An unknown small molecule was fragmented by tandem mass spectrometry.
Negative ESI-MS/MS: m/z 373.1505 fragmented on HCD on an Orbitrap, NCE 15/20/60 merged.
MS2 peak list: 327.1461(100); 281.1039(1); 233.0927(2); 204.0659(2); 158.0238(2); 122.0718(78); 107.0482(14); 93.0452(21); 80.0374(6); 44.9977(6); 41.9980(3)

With [M+HCOO]- as the ion type, we get M = 373.1505 - 44.9982 = 328.1523.
Exam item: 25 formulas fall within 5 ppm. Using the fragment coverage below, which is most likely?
C11H21N8O2P -0.6 ppm, 58%
C10H17FN10O2 +0.9 ppm, 58%
C15H22F2N4S -3.1 ppm, 100%
C17H20N4O3 -3.8 ppm, 100%
Tied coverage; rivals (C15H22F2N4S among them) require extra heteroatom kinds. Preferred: C17H20N4O3, -3.8 ppm, RDBE 10.
Product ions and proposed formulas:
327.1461 C17H19N4O3-, loss of formic acid from the adduct (CH2O2)
122.0718 C6H8N3-, loss of C12H13NO5
107.0482 C5H5N3-, loss of C13H16NO5
93.0452 C5H5N2-, loss of C13H16N2O5
80.0374 C4H4N2-, loss of C14H17N2O5
44.9977 CHO2-, loss of C17H20N4O3
41.9980 CNO-, loss of C17H21N3O4; cyanate
Answer: ETHYL 2-[4-({1H,4H,5H,6H,7H-IMIDAZO[4,5-C]PYRIDINE-5-CARBONYL}AMINO)PHENYL]ACETATE; C17H20N4O3; C(=O)(Cc1ccc(NC(=O)N2CCc3nc[nH]c3C2)cc1)OCC
